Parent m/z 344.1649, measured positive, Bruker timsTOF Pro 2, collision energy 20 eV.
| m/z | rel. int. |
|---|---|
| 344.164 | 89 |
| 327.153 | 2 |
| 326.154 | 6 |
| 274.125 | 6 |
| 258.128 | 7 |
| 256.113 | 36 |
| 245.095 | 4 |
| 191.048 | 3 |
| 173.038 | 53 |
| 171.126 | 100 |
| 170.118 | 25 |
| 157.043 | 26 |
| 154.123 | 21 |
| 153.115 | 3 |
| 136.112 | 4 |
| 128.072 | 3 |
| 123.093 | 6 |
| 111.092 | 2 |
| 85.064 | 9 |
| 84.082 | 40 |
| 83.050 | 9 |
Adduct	[M+H]+
Neutral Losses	C4H8O2 (C4H8O2) to 256.113
Formula	C15H25N3O4S
Groups	sulfonamide; morpholine; pyrazole
Smiles	Cc1nn(C)c(C)c1S(=O)(=O)N1CC(C)(C)OC2(CCOC2)C1
Name	7,7-dimethyl-9-[(1,3,5-trimethyl-1H-pyrazol-4-yl)sulfonyl]-2,6-dioxa-9-azaspiro[4.5]decane
